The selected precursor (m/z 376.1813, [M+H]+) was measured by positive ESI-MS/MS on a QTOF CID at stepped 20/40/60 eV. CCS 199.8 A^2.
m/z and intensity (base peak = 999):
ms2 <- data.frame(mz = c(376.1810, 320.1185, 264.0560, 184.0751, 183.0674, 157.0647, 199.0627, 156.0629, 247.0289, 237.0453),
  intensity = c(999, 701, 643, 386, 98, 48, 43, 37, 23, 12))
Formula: C18H25N5O2S
Groups: sulfonamide; benzene ring; imidazole; pyrazole
Name: 1-butyl-2-(1-tert-butyl-1H-pyrazol-4-yl)-1H-1,3-benzodiazole-5-sulfonamide
Smiles: CCCCn1c(-c2cnn(C(C)(C)C)c2)nc2cc(S(N)(=O)=O)ccc21
